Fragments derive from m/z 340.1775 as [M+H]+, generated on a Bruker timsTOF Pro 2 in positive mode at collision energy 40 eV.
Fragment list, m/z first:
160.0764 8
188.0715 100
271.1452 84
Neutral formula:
C18H21N5O2
Q: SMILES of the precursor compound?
O=C1CCCN1c1ccc(C(=O)N2CCCC2Cn2ccnn2)cc1
